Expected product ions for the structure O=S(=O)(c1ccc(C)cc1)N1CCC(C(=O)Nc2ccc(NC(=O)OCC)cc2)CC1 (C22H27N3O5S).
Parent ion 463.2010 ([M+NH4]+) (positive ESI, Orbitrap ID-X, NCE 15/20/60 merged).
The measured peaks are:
82.065 (0.171)(C5H8N+)  91.054 (0.316)(C7H7+)  109.065 (0.478)  119.060 (0.319)(C7H7N2+)  155.016 (0.956)(C7H7O2S+)  238.090 (0.368)(C12H16NO2S+)  266.085 (1.000)(C13H16NO3S+)  446.174 (0.312)(C22H28N3O5S+)
